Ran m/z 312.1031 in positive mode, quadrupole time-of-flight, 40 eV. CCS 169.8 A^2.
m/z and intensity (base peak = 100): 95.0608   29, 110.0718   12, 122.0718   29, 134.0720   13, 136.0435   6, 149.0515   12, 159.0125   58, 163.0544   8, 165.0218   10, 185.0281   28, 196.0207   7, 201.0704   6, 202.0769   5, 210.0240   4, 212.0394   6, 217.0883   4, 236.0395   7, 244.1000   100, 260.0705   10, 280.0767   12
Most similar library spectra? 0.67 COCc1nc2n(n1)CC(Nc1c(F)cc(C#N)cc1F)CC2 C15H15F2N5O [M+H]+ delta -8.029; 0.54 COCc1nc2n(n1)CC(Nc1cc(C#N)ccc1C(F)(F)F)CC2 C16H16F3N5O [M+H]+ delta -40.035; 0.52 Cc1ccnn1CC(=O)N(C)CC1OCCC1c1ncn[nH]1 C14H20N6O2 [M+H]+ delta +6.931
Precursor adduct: [M+H]+
Possible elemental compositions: C10H15F6NO3 (+0.7 ppm), C13H15ClFN5O (+2.9 ppm), C11H11F2N7O2 (+5.1 ppm), C8H15F2N7O2S (-5.7 ppm); 46 CHNOPSFCl formulas within 10 ppm
Which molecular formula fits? C13H15ClFN5O
Predicted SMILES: COCc1nc2n(n1)CC(Nc1c(F)cncc1Cl)CC2
